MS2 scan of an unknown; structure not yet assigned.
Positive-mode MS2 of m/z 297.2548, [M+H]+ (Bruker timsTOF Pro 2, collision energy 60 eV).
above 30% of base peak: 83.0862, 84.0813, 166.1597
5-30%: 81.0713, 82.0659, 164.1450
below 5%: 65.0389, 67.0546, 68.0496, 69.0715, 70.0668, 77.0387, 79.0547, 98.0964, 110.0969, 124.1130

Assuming [M+H]+, what neutral mass results? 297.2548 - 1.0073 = 296.2475 Da.
Tolerance 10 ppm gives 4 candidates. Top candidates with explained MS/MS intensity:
C17H32N2O2 +3.9 ppm, 100%
C12H30F2N6 -8.4 ppm, 0%
C10H29FN8O +9.1 ppm, 2%
C22H32 -9.7 ppm, 38%
C17H32N2O2 accounts for m/z 84.0813 as C5H10N+, something the runner-up C22H32 cannot do.
Most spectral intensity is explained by C17H32N2O2; it sits at +3.9 ppm with RDBE 3.
Identify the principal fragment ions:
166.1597 C11H20N+, loss of C6H13NO2
164.1450 C11H18N+, loss of C6H15NO2
84.0813 C5H10N+, loss of C12H23NO2; tetrahydropyridinium (piperidine type)
83.0862 C6H11+, loss of C11H22N2O2
82.0659 C5H8N+, loss of C12H25NO2
81.0713 C6H9+, loss of C11H24N2O2
67.0546 C5H7+, loss of C12H26N2O2
Fragment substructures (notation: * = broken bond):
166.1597 *C1CCN(C2CCCCC2)CC1
164.1450 *C1CCN(C2CCCCC2)CC1
84.0813 *C1CCN(*)CC1
83.0862 *C1CCCCC1
The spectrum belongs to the C17H32N2O2 compound CC1OCCC1(O)CNC1CCN(C2CCCCC2)CC1.
